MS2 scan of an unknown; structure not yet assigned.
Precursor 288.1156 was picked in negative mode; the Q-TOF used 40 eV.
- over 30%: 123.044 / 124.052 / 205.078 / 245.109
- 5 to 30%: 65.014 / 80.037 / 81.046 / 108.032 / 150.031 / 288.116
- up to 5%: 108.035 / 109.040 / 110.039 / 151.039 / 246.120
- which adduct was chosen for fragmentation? [M-H]-
- Name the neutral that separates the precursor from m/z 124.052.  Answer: C10H9FO
- Based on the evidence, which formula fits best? C15H16FN3O2
- What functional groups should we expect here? amide; benzene ring; pyrimidine; aryl fluoride
- Enter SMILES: Cc1cc(NC(=O)C(C)(C)c2ccc(F)cc2)nc(=O)[nH]1
